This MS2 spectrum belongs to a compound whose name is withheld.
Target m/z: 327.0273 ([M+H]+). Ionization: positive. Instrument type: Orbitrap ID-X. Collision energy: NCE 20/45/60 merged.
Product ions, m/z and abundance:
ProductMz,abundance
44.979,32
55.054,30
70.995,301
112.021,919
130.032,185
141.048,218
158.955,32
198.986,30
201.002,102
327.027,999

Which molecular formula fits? C12H15BrN4S. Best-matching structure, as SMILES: Cc1nc(CN2CC(Cn3cc(Br)cn3)C2)cs1. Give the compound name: 4-({3-[(4-bromo-1H-pyrazol-1-yl)methyl]azetidin-1-yl}methyl)-2-methyl-1,3-thiazole.
